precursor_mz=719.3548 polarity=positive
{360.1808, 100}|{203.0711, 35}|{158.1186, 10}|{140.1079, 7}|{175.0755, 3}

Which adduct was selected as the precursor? [2M+H]+. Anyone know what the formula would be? C20H25NO5. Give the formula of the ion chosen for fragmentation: C40H51N2O10+. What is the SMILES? O=C(O)CCC1CCCCN1C(=O)C1CC1c1ccc2c(c1)OCCO2. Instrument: Bruker timsTOF Pro 2. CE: 20/40/60 eV combined. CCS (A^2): 255.6.
